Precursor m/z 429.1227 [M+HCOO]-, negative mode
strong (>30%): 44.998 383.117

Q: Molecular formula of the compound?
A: C21H21ClN2O3
Q: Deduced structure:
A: c1ccccc1C(=O)NC1CC2CC1N(C(=O)c1ccc(Cl)cc1OC)C2
Q: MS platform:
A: Orbitrap ID-X
Q: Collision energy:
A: NCE 20
